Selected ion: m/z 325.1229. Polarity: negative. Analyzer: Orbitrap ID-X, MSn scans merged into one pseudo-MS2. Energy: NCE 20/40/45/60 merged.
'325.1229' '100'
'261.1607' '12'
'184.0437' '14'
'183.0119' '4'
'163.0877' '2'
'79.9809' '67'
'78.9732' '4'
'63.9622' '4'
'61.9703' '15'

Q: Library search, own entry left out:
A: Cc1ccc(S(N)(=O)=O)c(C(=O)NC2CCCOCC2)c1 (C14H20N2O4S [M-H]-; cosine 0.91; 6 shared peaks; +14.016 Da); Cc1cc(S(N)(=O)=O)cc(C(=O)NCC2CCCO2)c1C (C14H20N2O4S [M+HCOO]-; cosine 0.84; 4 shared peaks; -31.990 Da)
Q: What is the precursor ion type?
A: [M-H]-
Q: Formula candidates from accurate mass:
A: C15H22N2O4S (+0.5 ppm), C15H28ClFS2 (-1.0 ppm), C18H18F4O (+2.4 ppm), C18H21F3S (-4.4 ppm); 27 CHNOPSFCl formulas within 5 ppm
Q: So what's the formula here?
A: C15H22N2O4S
Q: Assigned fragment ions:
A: 184.0437 C8H10NO2S-, 79.9809 H2NO2S-, 61.9703 NOS-
Q: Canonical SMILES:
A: O=S(N)(=O)c1cc(C(=O)NC2CCCOCC2)cc(C)c1C
